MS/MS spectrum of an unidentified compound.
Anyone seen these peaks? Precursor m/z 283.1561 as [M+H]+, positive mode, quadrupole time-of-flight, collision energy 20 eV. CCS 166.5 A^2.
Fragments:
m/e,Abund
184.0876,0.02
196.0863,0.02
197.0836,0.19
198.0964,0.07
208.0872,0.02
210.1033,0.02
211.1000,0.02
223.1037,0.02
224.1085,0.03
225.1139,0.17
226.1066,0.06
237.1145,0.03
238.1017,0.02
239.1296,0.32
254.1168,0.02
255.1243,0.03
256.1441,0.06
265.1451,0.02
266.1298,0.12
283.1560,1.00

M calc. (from [M+H]+): 283.1561 - 1.0073 = 282.1488 Da
19 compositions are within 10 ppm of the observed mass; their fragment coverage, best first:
C16H18N4O +2.7 ppm, 87%
C8H22N6O3S +5.0 ppm, 84%
C9H15FN10 +8.2 ppm, 72%
Result: C16H18N4O (+2.7 ppm, RDBE 10). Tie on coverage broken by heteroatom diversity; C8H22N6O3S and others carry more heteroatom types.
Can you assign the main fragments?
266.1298 C16H16N3O+, loss of ammonia (H3N)
256.1441 C15H18N3O+, loss of hydrogen cyanide (CHN)
255.1243 C14H15N4O+, loss of ethylene (C2H4)
239.1296 C14H15N4+, loss of C2H4O
237.1145 C14H13N4+, loss of C2H6O
225.1139 C13H13N4+, loss of C3H6O
197.0836 C11H9N4+, loss of C5H10O
Output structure CC1CN(c2cccc(-n3cccn3)c2C#N)CCCO1, formula C16H18N4O.
